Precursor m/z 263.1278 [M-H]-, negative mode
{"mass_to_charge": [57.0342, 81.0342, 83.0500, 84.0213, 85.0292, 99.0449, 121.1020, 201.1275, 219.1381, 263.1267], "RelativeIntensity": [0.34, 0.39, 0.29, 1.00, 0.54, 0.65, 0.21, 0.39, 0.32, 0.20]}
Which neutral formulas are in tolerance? C9H21N4O3P (-0.2 ppm), C16H21FS (+1.0 ppm), C15H20O4 (-4.1 ppm); 6 CHNOPSFCl formulas within 5 ppm. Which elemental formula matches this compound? C15H20O4. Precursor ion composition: C15H19O4-. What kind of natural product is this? Terpenoids; Sesquiterpenoids. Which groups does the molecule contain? lactone; alcohol. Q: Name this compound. (6Z,10E)-4-hydroxy-6-(hydroxymethyl)-10-methyl-3-methylidene-3a,4,5,8,9,11a-hexahydrocyclodeca[b]furan-2-one. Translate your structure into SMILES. C=C1C(=O)OC2C=C(C)CCC=C(CO)CC(O)C12. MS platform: Orbitrap ID-X. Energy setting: NCE 30%.
